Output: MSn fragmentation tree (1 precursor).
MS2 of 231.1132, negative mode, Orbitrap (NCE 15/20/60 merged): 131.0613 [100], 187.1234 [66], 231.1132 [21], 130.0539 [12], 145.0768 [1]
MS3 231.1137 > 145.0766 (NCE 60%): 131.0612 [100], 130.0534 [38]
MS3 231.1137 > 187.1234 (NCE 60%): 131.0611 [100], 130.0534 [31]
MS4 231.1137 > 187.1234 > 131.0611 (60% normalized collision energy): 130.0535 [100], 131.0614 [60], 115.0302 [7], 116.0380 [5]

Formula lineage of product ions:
C13H15N2O2- -(C4H6O2)-> C9H9N2-
C13H15N2O2- -(CO2)-> C12H15N2- -(C4H8)-> C8H7N2-
Adduct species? [M-H]-
Give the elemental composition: C13H16N2O2
Structure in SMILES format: Cc1nc2ccccc2n1C(C(=O)O)C(C)C
Record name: 3-methyl-2-(2-methyl-1H-1,3-benzodiazol-1-yl)butanoic acid
